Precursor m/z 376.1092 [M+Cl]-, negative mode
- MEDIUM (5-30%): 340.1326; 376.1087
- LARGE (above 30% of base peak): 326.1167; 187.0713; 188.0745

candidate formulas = C13H25F2N3OS2 (-2.7 ppm), C15H23N3O4S (-3.3 ppm), C13H17F2N7O2 (-4.0 ppm); 27 CHNOPSFCl formulas within 5 ppm
formula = C15H23N3O4S
fragments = 340.1326 C15H22N3O4S-; 326.1167 C14H20N3O4S-
smiles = CCN1CCCC1CNC(=O)c1cc(S(N)(=O)=O)ccc1OC
name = Levosulpiride
instrument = Orbitrap ID-X
collision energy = NCE 15%
